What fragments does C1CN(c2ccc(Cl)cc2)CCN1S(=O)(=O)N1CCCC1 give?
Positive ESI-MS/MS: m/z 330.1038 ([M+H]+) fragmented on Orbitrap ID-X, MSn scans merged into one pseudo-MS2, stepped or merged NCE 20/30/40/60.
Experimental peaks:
strong (>30%): 259.0302 [C10H12ClN2O2S+] 195.0682 [C10H12ClN2+] 154.0417 [C8H9ClN+] 56.0494 [C3H6N+]
medium (5-30%): 330.1035 [C14H21ClN3O2S+] 196.0760 190.0860 168.0574 [C9H11ClN+] 166.0418 [C9H9ClN+] 139.0182 138.0104 [C7H5ClN+] 133.0885 [C9H11N+] 119.0729 [C8H9N+] 118.0650 [C8H8N+] 91.0541 65.0384
